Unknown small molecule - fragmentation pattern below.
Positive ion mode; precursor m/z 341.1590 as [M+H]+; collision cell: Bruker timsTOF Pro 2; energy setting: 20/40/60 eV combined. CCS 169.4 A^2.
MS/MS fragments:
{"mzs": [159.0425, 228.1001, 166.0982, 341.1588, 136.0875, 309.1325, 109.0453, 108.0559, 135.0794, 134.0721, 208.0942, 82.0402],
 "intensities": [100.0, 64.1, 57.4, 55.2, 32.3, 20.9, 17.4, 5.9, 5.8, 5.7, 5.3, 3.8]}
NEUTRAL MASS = 340.1511
PRECURSOR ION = C16H20F3N4O+
FRAGMENTS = 309.1325 C15H16F3N4+, 228.1001 C12H13F3N+, 166.0982 C8H12N3O+, 159.0425 C8H6F3+, 109.0453 C7H6F+, 108.0559 C5H6N3+, 82.0402 C3H4N3+
NEUTRAL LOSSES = CH4O (methanol) to 309.1325
FORMULA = C16H19F3N4O
RDBE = 8
GROUPS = methoxy, secondary amine, benzene ring, trifluoromethyl
SMILES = COCc1nc2n(n1)CCCC2NCc1ccccc1C(F)(F)F
